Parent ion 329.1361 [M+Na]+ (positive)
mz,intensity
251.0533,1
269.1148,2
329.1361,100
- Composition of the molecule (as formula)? C17H22O5
- Resolved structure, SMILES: C=C1C(=O)OC2C=C(COC(C)=O)CCC=C(CO)CCC12
- Proper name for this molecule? Perymeniolide
- Known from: Perymenium mendezii, Dicoma tomentosa, Dicoma schinzii, Dicoma capensis
- Which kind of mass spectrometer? Orbitrap ID-X
- Energy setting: merged NCE 20/30/60
